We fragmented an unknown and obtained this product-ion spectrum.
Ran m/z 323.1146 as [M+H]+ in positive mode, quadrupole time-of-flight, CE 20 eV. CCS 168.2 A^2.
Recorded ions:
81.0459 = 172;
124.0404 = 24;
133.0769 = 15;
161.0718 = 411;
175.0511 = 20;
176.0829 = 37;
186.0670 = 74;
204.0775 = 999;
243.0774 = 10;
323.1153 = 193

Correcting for [M+H]+, the parent compound comes out at 323.1146 - 1.0073 = 322.1073 Da.
Mass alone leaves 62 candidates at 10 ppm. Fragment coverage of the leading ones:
C10H14N10OS +0.1 ppm, 100%
C14H15FN4O4 -1.3 ppm, 100%
C17H14N4O3 +2.3 ppm, 100%
C15H19N2O4P -2.9 ppm, 100%
C16H19ClN2O3 -3.4 ppm, 100%
Candidate C17H14N4O3 preferred (+2.3 ppm, RDBE 13); candidates such as C10H14N10OS achieve the same coverage only with more heteroatom kinds.
Top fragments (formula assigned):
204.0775 C10H10N3O2+, loss of C7H5NO
186.0670 C10H8N3O+, loss of C7H7NO2
176.0829 C9H10N3O+, loss of C8H5NO2
81.0459 C4H5N2+, loss of C13H10N2O3
It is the C17H14N4O3 compound drawn as N#Cc1cccc(OCc2ccoc2C(=O)NCc2cc[nH]n2)c1.
